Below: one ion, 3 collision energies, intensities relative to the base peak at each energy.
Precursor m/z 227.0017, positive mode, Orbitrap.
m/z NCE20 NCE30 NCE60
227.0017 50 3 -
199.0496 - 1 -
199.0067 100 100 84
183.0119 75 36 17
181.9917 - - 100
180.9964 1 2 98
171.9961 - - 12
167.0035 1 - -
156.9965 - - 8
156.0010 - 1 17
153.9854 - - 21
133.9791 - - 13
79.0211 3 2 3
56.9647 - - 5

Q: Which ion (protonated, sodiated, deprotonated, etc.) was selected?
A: [M+H]+
Q: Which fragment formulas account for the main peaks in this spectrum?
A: 199.0067 C8H5ClFN2O+, 183.0119 C8H5ClFN2+, 180.9964 C8H3ClFN2+
Q: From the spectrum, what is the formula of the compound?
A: C9H4ClFN2O2
Q: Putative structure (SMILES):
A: O=C(O)c1ncc2cc(Cl)c(F)cc2n1
